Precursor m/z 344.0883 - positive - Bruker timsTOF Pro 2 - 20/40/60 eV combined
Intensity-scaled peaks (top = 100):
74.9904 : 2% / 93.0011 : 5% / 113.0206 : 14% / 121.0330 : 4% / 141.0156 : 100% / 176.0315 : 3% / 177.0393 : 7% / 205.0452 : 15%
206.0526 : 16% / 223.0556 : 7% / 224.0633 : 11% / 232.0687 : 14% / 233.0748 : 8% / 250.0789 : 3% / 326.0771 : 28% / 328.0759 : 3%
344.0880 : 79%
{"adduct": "[M+H]+", "formula": "C14H15F2N3O3S", "smiles": "CCS(=O)(=O)CCn1ccc(NC(=O)c2cc(F)ccc2F)n1"}
